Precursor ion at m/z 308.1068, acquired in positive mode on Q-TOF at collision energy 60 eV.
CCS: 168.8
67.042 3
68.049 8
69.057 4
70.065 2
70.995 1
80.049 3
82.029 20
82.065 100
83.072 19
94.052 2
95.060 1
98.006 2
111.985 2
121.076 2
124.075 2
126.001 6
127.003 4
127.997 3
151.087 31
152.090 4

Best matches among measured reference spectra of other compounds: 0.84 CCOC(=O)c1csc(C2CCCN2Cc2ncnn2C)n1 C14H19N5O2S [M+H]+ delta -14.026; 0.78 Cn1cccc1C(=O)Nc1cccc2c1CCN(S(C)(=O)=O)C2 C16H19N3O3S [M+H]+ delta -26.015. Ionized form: [M+H]+. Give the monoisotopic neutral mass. 307.0991. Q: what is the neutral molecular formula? C14H17N3O3S. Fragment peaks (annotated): 151.087 C8H11N2O+, 126.001 C5H4NOS+, 82.065 C5H8N+, 82.029 C4H4NO+, 80.049 C5H6N+, 69.057 C4H7N+, 68.049 C4H6N+, 67.042 C4H5N+. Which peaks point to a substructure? 70.065 = pyrrolinium (proline/pyrrolidine immonium). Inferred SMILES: CCOC(=O)c1csc(C2CCCN2Cc2ccon2)n1.
